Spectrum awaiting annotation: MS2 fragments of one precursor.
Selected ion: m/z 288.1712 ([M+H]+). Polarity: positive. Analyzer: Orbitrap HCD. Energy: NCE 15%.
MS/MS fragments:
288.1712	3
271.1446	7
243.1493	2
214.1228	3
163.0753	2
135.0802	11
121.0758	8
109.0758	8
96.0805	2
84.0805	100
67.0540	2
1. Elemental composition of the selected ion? C16H22N3O2+
2. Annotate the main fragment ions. 135.0802 C9H11O+; 109.0758 C6H9N2+; 84.0805 C5H10N+
3. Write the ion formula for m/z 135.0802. C9H11O+
4. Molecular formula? C16H21N3O2
5. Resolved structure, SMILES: Cc1ccc(C)c(OCc2nc(C3(N)CCCC3)no2)c1
